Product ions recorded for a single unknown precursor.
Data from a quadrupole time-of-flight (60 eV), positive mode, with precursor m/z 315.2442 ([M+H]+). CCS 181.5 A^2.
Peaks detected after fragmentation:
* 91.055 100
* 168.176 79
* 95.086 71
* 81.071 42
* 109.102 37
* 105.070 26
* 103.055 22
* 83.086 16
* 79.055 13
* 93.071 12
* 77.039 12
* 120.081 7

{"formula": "C20H30N2O", "groups": "amide; primary amine; benzene ring; piperidine", "smiles": "NCC(C(=O)N1CCCC(C2CCCCC2)C1)c1ccccc1"}
